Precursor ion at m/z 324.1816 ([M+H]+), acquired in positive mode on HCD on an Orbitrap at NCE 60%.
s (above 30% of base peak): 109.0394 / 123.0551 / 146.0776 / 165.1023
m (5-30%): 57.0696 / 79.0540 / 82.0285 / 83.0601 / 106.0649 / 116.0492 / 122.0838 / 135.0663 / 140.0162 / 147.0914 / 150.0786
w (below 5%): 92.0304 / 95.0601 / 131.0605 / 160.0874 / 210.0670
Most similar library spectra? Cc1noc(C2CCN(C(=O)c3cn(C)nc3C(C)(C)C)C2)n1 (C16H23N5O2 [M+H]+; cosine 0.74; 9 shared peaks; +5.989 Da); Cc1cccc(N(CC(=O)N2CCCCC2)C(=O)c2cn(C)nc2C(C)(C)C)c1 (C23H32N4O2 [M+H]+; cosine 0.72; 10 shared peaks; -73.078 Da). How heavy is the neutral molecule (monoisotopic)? 323.1746. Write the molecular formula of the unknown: C18H21N5O. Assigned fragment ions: 165.1023 C9H13N2O+; 150.0786 C8H10N2O+; 147.0914 C9H11N2+; 122.0838 C7H10N2+; 109.0394 C5H5N2O+; 106.0649 C7H8N+; 83.0601 C4H7N2+; 57.0696 C4H9+. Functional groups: amide, benzene ring, pyrazole. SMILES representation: C(=O)(Nc1cccc(-c2cn[nH]c2)c1)c1cn(C)nc1C(C)(C)C.
